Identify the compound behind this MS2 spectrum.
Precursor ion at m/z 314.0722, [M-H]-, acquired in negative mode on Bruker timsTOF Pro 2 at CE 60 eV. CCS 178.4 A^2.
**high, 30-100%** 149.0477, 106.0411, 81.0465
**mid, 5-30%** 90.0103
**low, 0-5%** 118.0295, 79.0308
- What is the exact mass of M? 315.0790
- Elemental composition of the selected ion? C14H12N5O2S-
- What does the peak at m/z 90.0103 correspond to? C4N3-
- Molecular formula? C14H13N5O2S
- Total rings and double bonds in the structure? 11
- Which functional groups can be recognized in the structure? amide, methoxy, benzene ring, pyrazole
- What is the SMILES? c1cc(-c2nsc(NC(=O)c3cnn(C)c3)n2)ccc1OC
